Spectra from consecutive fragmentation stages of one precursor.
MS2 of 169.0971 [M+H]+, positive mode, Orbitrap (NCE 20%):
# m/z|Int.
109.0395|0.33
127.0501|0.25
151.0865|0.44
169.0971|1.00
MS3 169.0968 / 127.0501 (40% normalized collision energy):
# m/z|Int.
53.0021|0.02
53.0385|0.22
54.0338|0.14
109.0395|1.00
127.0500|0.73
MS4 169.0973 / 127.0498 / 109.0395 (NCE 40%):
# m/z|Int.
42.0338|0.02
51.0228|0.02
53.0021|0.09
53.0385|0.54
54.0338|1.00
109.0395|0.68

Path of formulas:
C8H13N2O2+, minus C3H6 gives C5H7N2O2+, minus H2O gives C5H5N2O+
Which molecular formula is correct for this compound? C8H12N2O2
Structure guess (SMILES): Cc1cc(C(=O)O)nn1C(C)C
